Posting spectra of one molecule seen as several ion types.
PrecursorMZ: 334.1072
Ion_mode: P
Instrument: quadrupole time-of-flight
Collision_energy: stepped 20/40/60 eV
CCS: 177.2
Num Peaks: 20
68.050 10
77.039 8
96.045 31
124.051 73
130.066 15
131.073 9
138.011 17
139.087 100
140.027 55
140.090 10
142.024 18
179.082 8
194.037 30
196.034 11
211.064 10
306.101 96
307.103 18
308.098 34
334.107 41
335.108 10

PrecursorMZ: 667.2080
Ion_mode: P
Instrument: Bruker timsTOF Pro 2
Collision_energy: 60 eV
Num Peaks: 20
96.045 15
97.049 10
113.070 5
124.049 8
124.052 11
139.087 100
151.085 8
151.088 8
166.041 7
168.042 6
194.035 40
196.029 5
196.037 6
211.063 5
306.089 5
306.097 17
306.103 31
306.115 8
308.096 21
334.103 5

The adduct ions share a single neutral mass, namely 333.0999 from 334.1072 as [M+H]+, 333.1004 from 667.2080 as [2M+H]+.
1. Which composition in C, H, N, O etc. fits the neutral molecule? C15H16ClN5O2
2. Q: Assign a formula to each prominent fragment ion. from the [2M+H]+ precursor, 211.063 C10H12ClN2O+; 166.041 C9H9ClN+; 124.049 C5H6N3O+; 113.070 C5H9N2O+; 96.045 C5H6NO+
3. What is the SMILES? Cn1nncc1CC(=O)NC1CCN(c2ccccc2Cl)C1=O
